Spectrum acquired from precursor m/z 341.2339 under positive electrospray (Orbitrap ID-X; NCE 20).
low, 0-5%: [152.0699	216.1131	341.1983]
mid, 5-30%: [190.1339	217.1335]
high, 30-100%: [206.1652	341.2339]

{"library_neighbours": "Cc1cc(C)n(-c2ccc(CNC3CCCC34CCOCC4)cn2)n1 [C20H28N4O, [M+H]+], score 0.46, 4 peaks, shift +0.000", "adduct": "[M+H]+", "formula": "C20H28N4O", "fragments": "217.1335 C13H17N2O+; 206.1652 C12H20N3+; 190.1339 C11H16N3+", "smiles": "CCC(C(=O)Nc1ccc(C)cc1)N1CCC(c2ccn(C)n2)CC1"}
